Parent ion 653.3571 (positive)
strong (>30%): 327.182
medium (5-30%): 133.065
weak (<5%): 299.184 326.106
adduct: [2M+H]+
formula: C18H22N4O2
fragments: 327.182 C18H23N4O2+; 133.065 C9H9O+
smiles: Cn1c(CNC(=O)C2OCCc3ccccc32)nnc1C1CCC1
instrument: Bruker timsTOF Pro 2
collision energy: 40 eV
ccs: 247.3
